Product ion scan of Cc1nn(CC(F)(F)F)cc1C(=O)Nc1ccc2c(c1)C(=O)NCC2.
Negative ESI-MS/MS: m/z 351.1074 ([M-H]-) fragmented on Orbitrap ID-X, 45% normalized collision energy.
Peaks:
M [5–30 %]: m/z 41.998,68.995,122.022,127.994,132.045,143.042
S [> 30 %]: m/z 163.048,187.050
